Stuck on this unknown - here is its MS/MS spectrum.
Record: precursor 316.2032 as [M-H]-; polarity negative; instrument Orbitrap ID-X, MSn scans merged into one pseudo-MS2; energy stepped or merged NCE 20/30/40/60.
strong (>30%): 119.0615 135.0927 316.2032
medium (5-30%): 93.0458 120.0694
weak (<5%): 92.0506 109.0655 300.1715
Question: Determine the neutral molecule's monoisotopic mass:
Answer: 317.2103
Question: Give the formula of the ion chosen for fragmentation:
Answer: C18H26N3O2-
Question: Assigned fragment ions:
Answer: 300.1715 C17H22N3O2-, 135.0927 C8H11N2-, 120.0694 C7H8N2-, 119.0615 C7H7N2-, 93.0458 C5H5N2-
Question: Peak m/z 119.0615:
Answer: C7H7N2-
Question: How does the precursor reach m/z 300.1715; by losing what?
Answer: CH4
Question: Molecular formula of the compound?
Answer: C18H27N3O2
Question: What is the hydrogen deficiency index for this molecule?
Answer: 7
Question: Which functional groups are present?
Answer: amide, pyridine
Question: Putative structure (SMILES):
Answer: CC(C)c1cncc(NC(=O)C2CCC(C(=O)N(C)C)CC2)c1
